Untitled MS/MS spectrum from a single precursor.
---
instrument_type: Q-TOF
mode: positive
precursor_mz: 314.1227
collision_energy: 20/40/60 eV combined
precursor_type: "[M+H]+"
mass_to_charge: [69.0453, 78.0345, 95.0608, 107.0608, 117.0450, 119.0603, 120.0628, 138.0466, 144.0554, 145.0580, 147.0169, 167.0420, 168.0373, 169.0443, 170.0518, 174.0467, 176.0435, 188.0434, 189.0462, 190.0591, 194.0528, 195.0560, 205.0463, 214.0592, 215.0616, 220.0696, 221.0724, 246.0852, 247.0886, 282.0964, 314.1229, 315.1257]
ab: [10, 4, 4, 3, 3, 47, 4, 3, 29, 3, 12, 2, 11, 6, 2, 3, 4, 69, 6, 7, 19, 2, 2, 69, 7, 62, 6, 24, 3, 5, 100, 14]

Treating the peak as [M+H]+ leaves a neutral of 314.1227 - 1.0073 = 313.1154 Da.
Q: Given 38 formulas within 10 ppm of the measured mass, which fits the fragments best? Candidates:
C13H14F3N5O +1.2 ppm, 93%
C11H19N7S2 +3.5 ppm, 91%
C16H13F2N5 +4.9 ppm, 90%
C13H20ClN5S +8.4 ppm, 88%
Tie-break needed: C13H14F3N5O = C11H19N7S2 on fragment coverage. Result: C13H14F3N5O (+1.2 ppm, RDBE 8).
Top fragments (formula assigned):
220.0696 C8H9F3N3O+, loss of C5H6N2
214.0592 C9H7F3N3+, loss of C4H8N2O
188.0434 C7H5F3N3+, loss of C6H10N2O
144.0554 C8H6N3+, loss of C5H9F3N2O
119.0603 C7H7N2+, loss of C6H8F3N3O
Pieces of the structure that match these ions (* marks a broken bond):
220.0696 *C(CN(*)c1nccc(C(F)(F)F)n1)OC
214.0592 *C1CC(*)N(c2nccc(C(F)(F)F)n2)C1
All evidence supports C13H14F3N5O with the connectivity COC1CC(c2ncc[nH]2)N(c2nccc(C(F)(F)F)n2)C1.
